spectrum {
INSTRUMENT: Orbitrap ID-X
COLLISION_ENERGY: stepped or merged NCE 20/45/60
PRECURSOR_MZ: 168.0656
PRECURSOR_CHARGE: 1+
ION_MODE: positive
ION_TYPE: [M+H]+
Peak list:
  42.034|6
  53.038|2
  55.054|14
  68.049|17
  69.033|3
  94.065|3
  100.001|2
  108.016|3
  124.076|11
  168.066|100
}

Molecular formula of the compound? C8H9NO3. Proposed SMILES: Cc1nc(C2CC2)oc1C(=O)O.
